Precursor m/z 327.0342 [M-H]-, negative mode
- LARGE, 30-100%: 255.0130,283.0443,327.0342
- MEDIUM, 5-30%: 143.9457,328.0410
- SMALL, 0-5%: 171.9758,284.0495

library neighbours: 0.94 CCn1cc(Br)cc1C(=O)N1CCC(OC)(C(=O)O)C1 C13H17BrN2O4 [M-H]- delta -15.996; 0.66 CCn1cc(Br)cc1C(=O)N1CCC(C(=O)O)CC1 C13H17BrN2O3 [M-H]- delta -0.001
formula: C13H17BrN2O3
fragments: 283.0443 C12H16BrN2O-; 255.0130 C10H12BrN2O-; 143.9457 C4H3BrN-
groups: carboxylic acid, amide, piperidine, aryl bromide
smiles: CCn1cc(Br)cc1C(=O)N1CCCC(C(=O)O)C1
instrument: Bruker timsTOF Pro 2
collision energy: 20 eV
ccs: 177.8
